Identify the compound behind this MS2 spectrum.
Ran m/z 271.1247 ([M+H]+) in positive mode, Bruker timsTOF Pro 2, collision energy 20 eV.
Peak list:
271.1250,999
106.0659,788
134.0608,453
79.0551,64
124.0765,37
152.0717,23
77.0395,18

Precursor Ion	C16H16FN2O+
Formula	C16H15FN2O
Rdbe	10
Groups	amide, benzene ring, pyridine, aryl fluoride
Smiles	CCc1cccc(C(=O)N2CCc3cc(F)ccc32)n1
